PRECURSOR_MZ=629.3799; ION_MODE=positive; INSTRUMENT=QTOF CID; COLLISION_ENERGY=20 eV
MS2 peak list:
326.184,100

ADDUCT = [2M+Na]+
FORMULA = C17H25N3O2
